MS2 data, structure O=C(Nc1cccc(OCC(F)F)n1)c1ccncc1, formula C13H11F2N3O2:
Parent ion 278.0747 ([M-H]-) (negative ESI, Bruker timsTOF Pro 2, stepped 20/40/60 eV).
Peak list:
133.040/14
145.040/19
210.067/28
212.046/10
214.062/9
238.062/100
258.068/16
278.075/67
Collision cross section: 160.4
